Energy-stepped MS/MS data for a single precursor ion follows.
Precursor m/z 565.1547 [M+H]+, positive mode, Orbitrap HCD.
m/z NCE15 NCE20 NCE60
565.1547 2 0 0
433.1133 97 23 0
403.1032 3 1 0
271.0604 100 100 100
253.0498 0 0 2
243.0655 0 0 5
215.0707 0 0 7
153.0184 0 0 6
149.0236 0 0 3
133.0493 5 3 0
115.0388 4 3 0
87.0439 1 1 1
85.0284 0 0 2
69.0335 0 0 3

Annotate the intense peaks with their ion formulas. 433.1133 C21H21O10+, 271.0604 C15H11O5+. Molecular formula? C26H28O14. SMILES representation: O=c1c(-c2ccc(O)cc2)coc2cc(OC3OC(COC4OCC(O)(CO)C4O)C(O)C(O)C3O)cc(O)c12. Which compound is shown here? Ambocin. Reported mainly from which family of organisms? Fabaceae.
